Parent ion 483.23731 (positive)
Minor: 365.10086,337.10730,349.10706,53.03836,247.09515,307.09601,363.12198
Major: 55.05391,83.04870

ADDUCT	[M+H-H2O]+
FORMULA	C28H36O8
CLASS	Phenylpropanoids and polyketides / Tannins
NP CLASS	Shikimates and Phenylpropanoids; Lignans; Dibenzocyclooctadienes lignans
SMILES	CC=C(C)C(=O)Oc1c(OC)c(OC)cc2c1-c1c(cc(OC)c(OC)c1OC)CC(C)(O)C(C)C2
INSTRUMENT	Orbitrap ID-X
COLLISION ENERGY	60% (normalized)
